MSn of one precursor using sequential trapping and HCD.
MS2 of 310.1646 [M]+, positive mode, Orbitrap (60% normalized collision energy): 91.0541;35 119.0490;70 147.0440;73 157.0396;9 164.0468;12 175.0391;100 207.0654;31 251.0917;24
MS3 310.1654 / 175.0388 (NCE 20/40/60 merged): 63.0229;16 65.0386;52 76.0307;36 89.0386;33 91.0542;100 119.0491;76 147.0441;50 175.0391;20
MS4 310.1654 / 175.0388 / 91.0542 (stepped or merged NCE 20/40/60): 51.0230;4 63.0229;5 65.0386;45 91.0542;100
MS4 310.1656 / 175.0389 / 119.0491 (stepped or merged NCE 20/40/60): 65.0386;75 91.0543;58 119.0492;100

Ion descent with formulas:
C16H24NO5+, minus C6H17NO2 gives C10H7O3+, minus C3O3 gives C7H7+
C16H24NO5+, minus C6H17NO2 gives C10H7O3+, minus C2O2 gives C8H7O+
formula: C16H24NO5+
class: Hydroxycinnamic acids and derivatives
np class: Shikimates and Phenylpropanoids; Phenylpropanoids (C6-C3)
smiles: COc1cc(C=CC(=O)OCC[N+](C)(C)C)cc(OC)c1O
name: sinapine iodide
